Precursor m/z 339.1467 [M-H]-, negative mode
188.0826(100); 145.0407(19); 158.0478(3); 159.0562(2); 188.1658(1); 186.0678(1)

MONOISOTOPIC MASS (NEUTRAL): 340.1535. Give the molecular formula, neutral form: C18H20N4O3. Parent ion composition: C18H19N4O3-. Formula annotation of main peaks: 188.0826 C10H10N3O-; 158.0478 C9H6N2O-; 145.0407 C8H5N2O-. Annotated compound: 1-cyclopropyl-N-methyl-5-oxo-N-[(4-oxo-3,4-dihydroquinazolin-2-yl)methyl]pyrrolidine-3-carboxamide. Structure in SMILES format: CN(Cc1nc2ccccc2c(=O)[nH]1)C(=O)C1CC(=O)N(C2CC2)C1. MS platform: Bruker timsTOF Pro 2. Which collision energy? 40 eV. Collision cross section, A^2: 182.4.
